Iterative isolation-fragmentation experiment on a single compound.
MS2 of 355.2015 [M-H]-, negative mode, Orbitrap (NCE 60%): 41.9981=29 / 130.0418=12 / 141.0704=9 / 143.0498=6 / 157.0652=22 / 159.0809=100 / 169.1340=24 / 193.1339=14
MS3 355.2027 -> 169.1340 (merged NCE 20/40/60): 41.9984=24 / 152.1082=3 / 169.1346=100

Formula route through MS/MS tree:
C21H27N2O3- -(C12H10O2)-> C9H17N2O-
From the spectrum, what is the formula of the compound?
C21H28N2O3
Structure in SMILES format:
CC1(C)CCC(NC(=O)C2CC23CCOc2ccccc23)(C(N)=O)CC1
